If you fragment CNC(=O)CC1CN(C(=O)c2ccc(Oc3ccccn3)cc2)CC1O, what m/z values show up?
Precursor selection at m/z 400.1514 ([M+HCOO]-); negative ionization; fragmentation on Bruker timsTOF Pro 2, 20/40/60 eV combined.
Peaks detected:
354.145 100
279.114 22
336.135 19
255.077 14
94.029 6
170.061 6
213.067 5
126.056 3
227.082 2
Collision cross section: 212.9
